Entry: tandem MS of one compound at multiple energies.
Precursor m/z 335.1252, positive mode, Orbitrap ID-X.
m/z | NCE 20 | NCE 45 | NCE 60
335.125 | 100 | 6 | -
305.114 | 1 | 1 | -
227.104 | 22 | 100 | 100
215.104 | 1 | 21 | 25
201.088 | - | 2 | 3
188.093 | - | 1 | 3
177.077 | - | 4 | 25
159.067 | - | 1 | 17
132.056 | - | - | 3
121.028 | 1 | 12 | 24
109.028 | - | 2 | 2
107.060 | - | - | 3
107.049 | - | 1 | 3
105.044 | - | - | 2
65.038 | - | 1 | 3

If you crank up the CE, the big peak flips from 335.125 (C17H15N6O2+) to 227.104 (C11H11N6+).
Ionization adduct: [M+H]+
Formula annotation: C17H14N6O2
Structure, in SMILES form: Cn1nccc1-c1ccnc2nc(C3COc4ccccc4O3)nn12
